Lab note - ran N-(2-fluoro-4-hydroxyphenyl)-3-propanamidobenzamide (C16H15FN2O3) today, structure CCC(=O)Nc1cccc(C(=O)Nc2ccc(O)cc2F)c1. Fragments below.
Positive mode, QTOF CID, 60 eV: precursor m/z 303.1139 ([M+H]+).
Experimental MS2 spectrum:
# mass	abundance	annotation
65.039	24
77.039	23	C6H5+
79.054	6	C6H7+
91.055	11
92.050	100
93.034	6
93.071	7
103.055	21
105.058	6	C7H7N+
118.065	9	C8H8N+
120.045	14
120.081	20	C8H10N+
130.066	6
131.074	10
133.053	22
148.077	11
Collision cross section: 179.4
